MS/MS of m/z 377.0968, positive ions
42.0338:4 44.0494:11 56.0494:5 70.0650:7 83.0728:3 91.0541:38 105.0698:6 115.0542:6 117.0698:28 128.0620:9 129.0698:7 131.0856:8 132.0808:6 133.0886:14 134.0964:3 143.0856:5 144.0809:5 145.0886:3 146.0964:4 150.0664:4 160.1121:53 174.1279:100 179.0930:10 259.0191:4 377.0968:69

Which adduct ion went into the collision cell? [M+H]+. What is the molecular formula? C17H21BrN4O. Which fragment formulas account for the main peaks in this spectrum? 174.1279 C12H16N+; 160.1121 C11H14N+; 133.0886 C9H11N+; 117.0698 C9H9+; 91.0541 C7H7+. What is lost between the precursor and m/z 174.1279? C5H6BrN3O. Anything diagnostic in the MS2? 91.0541 = benzyl/tropylium. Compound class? Phenylpiperidines. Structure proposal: CN1CC(Nc2cnn(C)c(=O)c2Br)CC(c2ccccc2)C1. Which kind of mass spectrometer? Orbitrap ID-X. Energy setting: NCE 20/45/60 merged.
